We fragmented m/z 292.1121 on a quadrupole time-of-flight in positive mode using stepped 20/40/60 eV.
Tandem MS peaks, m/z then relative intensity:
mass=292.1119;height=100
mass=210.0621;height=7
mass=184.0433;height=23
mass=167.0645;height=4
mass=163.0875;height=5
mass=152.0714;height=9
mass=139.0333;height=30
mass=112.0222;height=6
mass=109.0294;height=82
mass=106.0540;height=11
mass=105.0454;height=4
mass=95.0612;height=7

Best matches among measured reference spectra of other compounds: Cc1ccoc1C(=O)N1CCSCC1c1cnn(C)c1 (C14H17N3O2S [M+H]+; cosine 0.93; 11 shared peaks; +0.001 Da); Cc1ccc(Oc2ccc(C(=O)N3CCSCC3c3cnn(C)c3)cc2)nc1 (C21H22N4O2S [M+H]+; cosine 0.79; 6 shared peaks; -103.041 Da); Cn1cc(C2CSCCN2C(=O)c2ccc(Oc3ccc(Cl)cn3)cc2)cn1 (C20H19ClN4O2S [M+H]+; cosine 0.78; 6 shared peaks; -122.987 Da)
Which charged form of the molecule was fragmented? [M+H]+
Determine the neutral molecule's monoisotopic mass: 291.1041
Determine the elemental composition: C14H17N3O2S
Report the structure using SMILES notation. n1(C)cc(C2CSCCN2C(=O)c2ccc(C)o2)cn1
